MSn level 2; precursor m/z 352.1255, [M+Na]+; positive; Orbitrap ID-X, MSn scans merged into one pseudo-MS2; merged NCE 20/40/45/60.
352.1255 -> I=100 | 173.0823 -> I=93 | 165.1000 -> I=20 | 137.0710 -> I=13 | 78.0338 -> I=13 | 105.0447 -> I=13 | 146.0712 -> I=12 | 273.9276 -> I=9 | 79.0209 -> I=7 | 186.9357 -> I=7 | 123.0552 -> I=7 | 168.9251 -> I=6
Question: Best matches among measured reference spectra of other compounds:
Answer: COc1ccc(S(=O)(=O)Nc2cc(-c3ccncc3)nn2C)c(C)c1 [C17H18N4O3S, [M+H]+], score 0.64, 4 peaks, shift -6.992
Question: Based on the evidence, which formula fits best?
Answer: C15H18F3N3O2
Question: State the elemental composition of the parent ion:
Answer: C15H18F3N3NaO2+
Question: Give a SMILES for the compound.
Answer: CN(C)C(=O)C1CCCN1C(=O)Cc1cccc(C(F)(F)F)n1
